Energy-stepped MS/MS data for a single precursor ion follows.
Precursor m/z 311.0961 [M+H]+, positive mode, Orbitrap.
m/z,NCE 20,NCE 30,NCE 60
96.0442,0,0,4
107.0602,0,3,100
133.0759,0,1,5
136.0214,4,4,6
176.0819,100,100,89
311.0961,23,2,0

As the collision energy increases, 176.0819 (C9H10N3O+) gives way to 107.0602 (C6H7N2+) as the dominant ion.
{"fragments": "176.0819 C9H10N3O+, 107.0602 C6H7N2+", "formula": "C16H14N4OS", "smiles": "O=C(NC1CN(c2ccccn2)C1)c1nc2ccccc2s1"}
